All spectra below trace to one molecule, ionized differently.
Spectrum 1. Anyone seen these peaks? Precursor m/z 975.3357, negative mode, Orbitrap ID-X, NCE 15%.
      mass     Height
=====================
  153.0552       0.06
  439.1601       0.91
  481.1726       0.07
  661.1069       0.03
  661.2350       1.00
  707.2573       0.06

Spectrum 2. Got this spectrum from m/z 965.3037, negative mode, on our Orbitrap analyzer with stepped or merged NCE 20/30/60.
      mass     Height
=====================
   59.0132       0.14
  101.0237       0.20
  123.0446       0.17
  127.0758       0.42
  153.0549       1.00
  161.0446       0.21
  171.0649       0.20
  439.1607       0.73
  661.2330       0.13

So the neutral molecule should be 930.3375 from 975.3357 as [M+HCOO]-; 930.3343 from 965.3037 as [M+Cl]-.
formula: C42H58O23
fragments: from the [M+HCOO]- precursor, 707.2573 C34H43O16-, 661.2350 C29H41O17-
smiles: CC(=O)OCC1OC(OC(CC(=O)OCc2ccc(OC3OC(CO)C(O)C(O)C3O)cc2)(CC(C)C)C(=O)OCc2ccc(OC3OC(CO)C(O)C(O)C3O)cc2)C(O)C(O)C1O
name: Gymnoside III
